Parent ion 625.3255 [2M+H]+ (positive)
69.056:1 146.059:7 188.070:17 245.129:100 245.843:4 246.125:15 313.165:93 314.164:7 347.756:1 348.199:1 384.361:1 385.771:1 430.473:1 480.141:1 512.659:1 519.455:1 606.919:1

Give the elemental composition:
C17H20N4O2
Report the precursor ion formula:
C34H41N8O4+
Assigned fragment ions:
313.165 C17H21N4O2+; 245.129 C14H17N2O2+; 188.070 C11H10NO2+; 146.059 C9H8NO+
Functional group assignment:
amide, benzene ring, imidazole
Write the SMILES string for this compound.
CC(=O)N1CCc2cc(C(=O)NCCCn3ccnc3)ccc21
Which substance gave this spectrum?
1-acetyl-N-[3-(1H-imidazol-1-yl)propyl]-2,3-dihydro-1H-indole-5-carboxamide
MS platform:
Bruker timsTOF Pro 2
CE:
stepped 20/40/60 eV
CCS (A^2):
228.4
